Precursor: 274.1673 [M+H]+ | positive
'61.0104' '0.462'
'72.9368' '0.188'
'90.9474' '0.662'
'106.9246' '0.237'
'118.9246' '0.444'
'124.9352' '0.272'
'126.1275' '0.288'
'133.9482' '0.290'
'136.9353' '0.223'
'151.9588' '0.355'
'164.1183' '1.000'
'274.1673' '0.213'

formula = C14H19N5O
instrument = Orbitrap ID-X
collision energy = 45% (normalized)
